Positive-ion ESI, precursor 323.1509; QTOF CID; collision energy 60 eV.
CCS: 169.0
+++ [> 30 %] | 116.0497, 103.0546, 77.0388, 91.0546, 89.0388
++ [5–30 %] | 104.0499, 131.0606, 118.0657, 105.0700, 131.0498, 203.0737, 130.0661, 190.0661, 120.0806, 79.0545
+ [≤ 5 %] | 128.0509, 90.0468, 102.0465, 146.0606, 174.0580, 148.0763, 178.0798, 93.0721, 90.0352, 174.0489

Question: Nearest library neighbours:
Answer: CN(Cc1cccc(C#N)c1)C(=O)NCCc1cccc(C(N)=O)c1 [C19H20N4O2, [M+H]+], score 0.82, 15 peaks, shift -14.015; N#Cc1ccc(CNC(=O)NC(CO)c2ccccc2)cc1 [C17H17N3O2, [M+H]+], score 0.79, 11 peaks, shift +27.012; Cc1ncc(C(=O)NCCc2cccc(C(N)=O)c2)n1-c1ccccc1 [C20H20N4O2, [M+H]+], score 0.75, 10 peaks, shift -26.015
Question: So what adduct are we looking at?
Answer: [M+H]+
Question: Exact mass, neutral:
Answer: 322.1430
Question: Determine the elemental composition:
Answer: C18H18N4O2
Question: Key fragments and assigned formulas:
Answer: 116.0497 C8H6N+; 103.0546 C8H7+; 77.0388 C6H5+
Question: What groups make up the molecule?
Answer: amide; nitrile; urea; benzene ring
Question: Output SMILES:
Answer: N#Cc1ccc(CNC(=O)NCCc2cccc(C(N)=O)c2)cc1
